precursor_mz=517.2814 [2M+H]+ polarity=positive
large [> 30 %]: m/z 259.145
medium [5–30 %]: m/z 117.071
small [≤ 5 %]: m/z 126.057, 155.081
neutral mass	258.1368
formula	C15H18N2O2
fragments	259.145 C15H19N2O2+, 117.071 C9H9+
rdbe	8
smiles	CN1CC(C(=O)NCC=Cc2ccccc2)CC1=O
name	1-methyl-5-oxo-N-(3-phenylprop-2-en-1-yl)pyrrolidine-3-carboxamide
instrument	Bruker timsTOF Pro 2
collision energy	20 eV
ccs	221.6
